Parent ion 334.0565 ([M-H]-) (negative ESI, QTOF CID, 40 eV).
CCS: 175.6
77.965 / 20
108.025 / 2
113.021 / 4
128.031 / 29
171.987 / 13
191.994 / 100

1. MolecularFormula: C13H15F2NO5S
2. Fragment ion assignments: 171.987 C6H3FNO2S-, 113.021 C6H3F2-, 77.965 NO2S-
3. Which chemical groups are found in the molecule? carboxylic acid, sulfonamide, benzene ring, aryl fluoride
4. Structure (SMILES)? O=C(O)CC1(NS(=O)(=O)c2cc(F)ccc2F)CCOCC1
